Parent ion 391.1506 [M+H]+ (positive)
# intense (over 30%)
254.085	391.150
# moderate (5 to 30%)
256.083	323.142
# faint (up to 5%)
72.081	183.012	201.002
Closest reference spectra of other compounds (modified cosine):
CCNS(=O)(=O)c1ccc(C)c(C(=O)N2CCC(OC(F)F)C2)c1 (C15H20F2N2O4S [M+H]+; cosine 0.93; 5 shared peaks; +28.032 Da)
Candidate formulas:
C14H19N10O2P (+0.8 ppm), C18H28FO4PS (+0.8 ppm), C17H24F2N2O4S (+2.2 ppm), C18H25F2O5P (+6.6 ppm), C20H18F4N4 (-8.8 ppm); 137 CHNOPSFCl formulas within 10 ppm
Give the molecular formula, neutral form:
C17H24F2N2O4S
Formula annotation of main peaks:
323.142 C16H23N2O3S+, 183.012 C8H7O3S+
Identify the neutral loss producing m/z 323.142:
CH2F2O
Structure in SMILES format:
CCN(CC)S(=O)(=O)c1ccc(C)c(C(=O)N2CCC(OC(F)F)C2)c1
Which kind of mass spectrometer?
Bruker timsTOF Pro 2
Energy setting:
20 eV
CCS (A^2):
191.0
